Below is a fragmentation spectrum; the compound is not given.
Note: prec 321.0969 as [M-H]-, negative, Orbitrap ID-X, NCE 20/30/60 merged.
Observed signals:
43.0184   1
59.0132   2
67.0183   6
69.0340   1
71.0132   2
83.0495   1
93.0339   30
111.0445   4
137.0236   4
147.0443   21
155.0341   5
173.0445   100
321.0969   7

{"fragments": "173.0445 C7H9O5-; 147.0443 C9H7O2-; 93.0339 C6H5O-", "formula": "C16H18O7", "rdbe": "8", "np_class": "Shikimates and Phenylpropanoids / Phenylpropanoids (C6-C3) / Cinnamic acids and derivatives", "groups": "carboxylic acid; ester; alcohol; benzene ring", "smiles": "O=C(C=Cc1ccccc1)OC1C(O)CC(O)(C(=O)O)CC1O", "name": "4-O-Cinnamoylquinic acid"}
